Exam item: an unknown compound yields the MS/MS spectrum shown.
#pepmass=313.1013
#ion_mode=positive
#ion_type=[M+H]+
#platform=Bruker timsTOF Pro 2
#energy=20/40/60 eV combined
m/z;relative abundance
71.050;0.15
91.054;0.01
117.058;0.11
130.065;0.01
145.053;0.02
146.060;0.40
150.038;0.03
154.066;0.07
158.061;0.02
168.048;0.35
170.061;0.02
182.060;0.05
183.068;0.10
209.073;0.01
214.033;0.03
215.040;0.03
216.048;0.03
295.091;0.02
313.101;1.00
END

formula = C17H16N2O2S
smiles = O1CCCC1c1nc(COc2ccc3ncccc3c2)cs1
